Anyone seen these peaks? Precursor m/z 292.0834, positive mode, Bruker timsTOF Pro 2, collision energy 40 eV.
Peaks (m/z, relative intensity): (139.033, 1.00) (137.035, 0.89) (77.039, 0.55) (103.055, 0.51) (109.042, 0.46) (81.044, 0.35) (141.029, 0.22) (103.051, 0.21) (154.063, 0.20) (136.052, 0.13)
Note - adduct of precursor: [M+H]+. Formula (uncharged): C14H14ClN3O2. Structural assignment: c1(C(C)NC(=O)c2ccc(OC)nn2)cccc(Cl)c1.
